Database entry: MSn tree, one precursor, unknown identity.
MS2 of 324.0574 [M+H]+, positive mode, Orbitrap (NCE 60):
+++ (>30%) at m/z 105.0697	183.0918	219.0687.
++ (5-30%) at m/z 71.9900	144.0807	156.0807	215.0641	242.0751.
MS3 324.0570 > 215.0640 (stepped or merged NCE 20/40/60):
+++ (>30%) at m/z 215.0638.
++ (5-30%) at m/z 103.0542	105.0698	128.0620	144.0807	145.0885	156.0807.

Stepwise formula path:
C14H15ClN3O2S+ -(C2H4ClNO2)-> C12H11N2S+
Candidate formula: C14H14ClN3O2S
Structure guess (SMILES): Cc1cccc(Nc2cc(Cl)nc(SCC(=O)O)n2)c1C
Identity: Pirinixic acid
